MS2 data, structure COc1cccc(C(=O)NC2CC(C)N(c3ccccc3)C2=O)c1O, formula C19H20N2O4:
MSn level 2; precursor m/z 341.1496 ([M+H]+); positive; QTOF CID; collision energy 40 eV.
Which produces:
77.0389	30
93.0342	34
108.0212	45
120.0816	212
123.0446	20
136.0165	66
151.0399	999
174.0920	63
191.1182	46
